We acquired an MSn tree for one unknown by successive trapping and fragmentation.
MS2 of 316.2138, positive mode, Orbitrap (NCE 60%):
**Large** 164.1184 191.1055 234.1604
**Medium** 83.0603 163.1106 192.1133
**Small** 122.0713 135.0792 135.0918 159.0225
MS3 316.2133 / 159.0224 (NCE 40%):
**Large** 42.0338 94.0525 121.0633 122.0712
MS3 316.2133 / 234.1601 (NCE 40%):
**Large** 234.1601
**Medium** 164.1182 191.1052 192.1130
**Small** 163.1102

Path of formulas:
C17H26N5O+, minus C4H6N2 gives C13H20N3O+
{"adduct": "[M+H]+", "formula": "C17H25N5O", "smiles": "c1(CC(C)C)cc(N2CCC(O)(c3nccn3C)CC2)ncn1"}
